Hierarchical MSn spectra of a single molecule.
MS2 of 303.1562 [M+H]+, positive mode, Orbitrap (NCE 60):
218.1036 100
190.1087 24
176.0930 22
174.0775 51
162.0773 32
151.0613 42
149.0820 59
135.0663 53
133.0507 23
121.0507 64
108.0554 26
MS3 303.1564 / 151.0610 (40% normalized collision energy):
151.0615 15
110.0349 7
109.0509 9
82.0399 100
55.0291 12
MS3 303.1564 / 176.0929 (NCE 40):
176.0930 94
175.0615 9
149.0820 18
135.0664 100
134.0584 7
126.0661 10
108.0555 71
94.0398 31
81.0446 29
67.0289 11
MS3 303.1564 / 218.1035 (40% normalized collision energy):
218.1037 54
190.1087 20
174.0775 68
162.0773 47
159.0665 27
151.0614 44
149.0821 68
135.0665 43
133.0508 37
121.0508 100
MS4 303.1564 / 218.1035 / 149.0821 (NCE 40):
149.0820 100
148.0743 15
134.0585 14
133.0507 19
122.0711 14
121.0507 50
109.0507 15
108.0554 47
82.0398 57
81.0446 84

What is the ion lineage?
C14H19N6O2+, minus C6H9NO2 gives C8H10N5+
C14H19N6O2+, minus C4H7NO gives C10H12N5O+
{"formula": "C14H18N6O2", "smiles": "Cc1nnc2c(N3CCOC(C(=O)NC4CC4)C3)nccn12"}
